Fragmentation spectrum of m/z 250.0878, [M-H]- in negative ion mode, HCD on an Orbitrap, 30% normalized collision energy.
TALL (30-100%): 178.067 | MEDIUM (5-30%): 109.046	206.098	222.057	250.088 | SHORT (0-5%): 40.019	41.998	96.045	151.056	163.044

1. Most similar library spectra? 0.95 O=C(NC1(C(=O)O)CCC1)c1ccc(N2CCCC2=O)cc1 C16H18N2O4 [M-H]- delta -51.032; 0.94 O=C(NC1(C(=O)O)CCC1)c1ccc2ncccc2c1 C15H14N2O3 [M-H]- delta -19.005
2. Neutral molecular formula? C13H14FNO3
3. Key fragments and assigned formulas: 206.098 C12H13FNO-; 178.067 C10H9FNO-; 109.046 C7H6F-
4. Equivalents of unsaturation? 7
5. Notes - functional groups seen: carboxylic acid; amide; benzene ring; aryl fluoride
6. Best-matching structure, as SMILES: Cc1cc(F)cc(C(=O)NC2(C(=O)O)CCC2)c1
